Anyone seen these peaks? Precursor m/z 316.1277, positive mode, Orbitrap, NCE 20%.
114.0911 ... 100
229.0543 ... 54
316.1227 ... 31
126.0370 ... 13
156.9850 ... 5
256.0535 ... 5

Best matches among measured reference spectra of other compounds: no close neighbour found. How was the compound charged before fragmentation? [M+H]+. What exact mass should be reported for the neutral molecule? 315.1195. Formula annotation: C14H16F3N3O2. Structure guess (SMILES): O=C(CNC(=O)c1cccc(C(F)(F)F)c1)NC1CCNC1.
